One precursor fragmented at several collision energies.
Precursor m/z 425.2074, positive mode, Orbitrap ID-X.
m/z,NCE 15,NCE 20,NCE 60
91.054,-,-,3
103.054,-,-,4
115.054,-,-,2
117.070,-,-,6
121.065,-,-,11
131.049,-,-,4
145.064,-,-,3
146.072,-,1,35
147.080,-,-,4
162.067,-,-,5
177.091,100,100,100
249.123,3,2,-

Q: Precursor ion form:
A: [M+H]+
Q: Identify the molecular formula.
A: C24H28N2O5
Q: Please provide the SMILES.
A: c1c2c(cc(OC)c1OC)C(NC(=O)COc1cccc3c1ccn3CCOC)CC2
